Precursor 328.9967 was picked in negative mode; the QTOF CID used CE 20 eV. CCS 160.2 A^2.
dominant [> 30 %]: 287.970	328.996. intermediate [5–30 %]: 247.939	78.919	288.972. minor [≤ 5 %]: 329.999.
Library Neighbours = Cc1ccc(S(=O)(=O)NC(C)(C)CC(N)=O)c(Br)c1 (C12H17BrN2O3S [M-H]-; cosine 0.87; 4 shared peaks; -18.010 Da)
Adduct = [M-H]-
Formula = C12H15BrN2O2S
Precursor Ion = C12H14BrN2O2S-
Fragments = 287.970 C10H11BrNO2S-, 247.939 C7H7BrNO2S-, 78.919 Br-
Smiles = CCC(CC#N)NS(=O)(=O)c1cccc(C)c1Br
